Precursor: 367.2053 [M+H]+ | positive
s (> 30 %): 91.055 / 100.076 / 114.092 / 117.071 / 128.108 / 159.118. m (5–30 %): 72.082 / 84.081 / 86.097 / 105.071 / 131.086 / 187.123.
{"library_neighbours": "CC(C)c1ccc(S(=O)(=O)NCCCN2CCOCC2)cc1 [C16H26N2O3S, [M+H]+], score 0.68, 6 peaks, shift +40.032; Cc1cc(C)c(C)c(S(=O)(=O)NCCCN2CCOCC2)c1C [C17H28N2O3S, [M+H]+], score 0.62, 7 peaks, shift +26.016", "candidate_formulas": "C9H26ClF3N10 (-0.6 ppm), C19H30N2O3S (+0.8 ppm), C10H27N10O3P (-6.8 ppm), C21H28F2O3 (-7.2 ppm); 48 CHNOPSFCl formulas within 10 ppm", "formula": "C19H30N2O3S", "precursor_ion": "C19H31N2O3S+", "diagnostic_ions": "91.055 = benzyl/tropylium", "groups": "tertiary amine; sulfonamide; benzene ring", "smiles": "O=S(=O)(NCCN1CCCOCC1)c1ccc(C2CCCCC2)cc1", "instrument": "Bruker timsTOF Pro 2", "collision_energy": "60 eV", "ccs": "195.7"}
